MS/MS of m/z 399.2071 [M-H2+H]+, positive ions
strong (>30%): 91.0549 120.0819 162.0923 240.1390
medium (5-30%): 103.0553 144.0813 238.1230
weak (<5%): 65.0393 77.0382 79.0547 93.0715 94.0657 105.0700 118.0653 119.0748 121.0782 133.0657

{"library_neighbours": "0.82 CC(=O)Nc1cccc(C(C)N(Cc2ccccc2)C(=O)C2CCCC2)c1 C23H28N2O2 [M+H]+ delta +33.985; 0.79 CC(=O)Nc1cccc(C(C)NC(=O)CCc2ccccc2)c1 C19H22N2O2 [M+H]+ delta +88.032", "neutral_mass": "400.2151", "candidate_formulas": "C26H28N2O2 (+1.0 ppm), C21H31F3N2S (-1.3 ppm), C15H30F2N4O6 (+5.3 ppm), C21H26F2N6 (-8.1 ppm), C21H34ClFN2S (+9.9 ppm); 79 CHNOPSFCl formulas within 10 ppm", "formula": "C26H28N2O2", "precursor_ion": "C26H27N2O2+", "rdbe": "14", "smiles": "CC(=O)Nc1cccc(C(C)N(Cc2ccccc2)C(=O)CCc2ccccc2)c1", "instrument": "Bruker timsTOF Pro 2", "collision_energy": "20/40/60 eV combined", "ccs": "201.5"}
